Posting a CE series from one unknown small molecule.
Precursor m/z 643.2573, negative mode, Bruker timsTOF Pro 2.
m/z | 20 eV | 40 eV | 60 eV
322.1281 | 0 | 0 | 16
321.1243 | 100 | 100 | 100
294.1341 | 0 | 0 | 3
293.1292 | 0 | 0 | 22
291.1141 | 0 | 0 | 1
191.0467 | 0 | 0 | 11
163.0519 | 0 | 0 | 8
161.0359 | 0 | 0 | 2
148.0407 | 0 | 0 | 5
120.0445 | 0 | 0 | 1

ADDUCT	[2M-H]-
FORMULA	C19H18N2O3
SMILES	CC1(NC(=O)c2ccc3c(c2)NC(=O)CO3)Cc2ccccc2C1
